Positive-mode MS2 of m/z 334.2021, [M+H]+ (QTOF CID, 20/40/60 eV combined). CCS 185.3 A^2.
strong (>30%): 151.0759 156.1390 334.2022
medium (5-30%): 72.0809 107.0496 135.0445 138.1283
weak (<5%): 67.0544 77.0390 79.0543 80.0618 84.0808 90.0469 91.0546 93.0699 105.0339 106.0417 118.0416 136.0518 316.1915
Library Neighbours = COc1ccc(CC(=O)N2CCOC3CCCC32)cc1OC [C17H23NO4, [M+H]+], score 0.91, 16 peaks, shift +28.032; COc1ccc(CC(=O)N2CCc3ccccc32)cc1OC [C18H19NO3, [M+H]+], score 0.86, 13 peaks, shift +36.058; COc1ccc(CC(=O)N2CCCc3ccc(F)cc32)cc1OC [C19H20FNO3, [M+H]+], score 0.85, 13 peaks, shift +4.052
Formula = C19H27NO4
Fragments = 156.1390 C9H18NO+; 151.0759 C9H11O2+; 138.1283 C9H16N+; 136.0518 C8H8O2+; 135.0445 C8H7O2+; 107.0496 C7H7O+; 91.0546 C7H7+; 72.0809 C4H10N+
Smiles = COc1ccc(CC(=O)N2CC(C)(C)OC3CCCC32)cc1OC
